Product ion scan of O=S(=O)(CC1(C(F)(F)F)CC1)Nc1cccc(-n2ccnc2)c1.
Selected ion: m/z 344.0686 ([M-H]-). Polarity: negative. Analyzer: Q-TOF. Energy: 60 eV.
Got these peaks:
small, <5%: 129.045	115.030
medium, 5-30%: 158.072 [C9H8N3-]	107.062	92.997 [C3F3-]	67.031
large, >30%: 156.057 [C9H6N3-]
